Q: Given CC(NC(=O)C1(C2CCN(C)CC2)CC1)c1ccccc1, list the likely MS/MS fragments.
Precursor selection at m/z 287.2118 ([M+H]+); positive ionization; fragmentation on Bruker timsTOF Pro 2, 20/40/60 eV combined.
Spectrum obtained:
abundant [> 30 %] | 105.071 [C8H9+]; 166.123 [C10H16NO+]; 287.212 [C18H27N2O+]
less abundant [5–30 %] | 77.040 [C6H5+]; 79.055 [C6H7+]; 96.082 [C6H10N+]; 109.066 [C7H9O+]
low abundance [≤ 5 %] | 81.071 [C6H9+]; 103.055 [C8H7+]; 120.082 [C8H10N+]; 122.097 [C8H12N+]; 183.150 [C10H19N2O+]
Ion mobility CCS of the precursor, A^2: 169.2
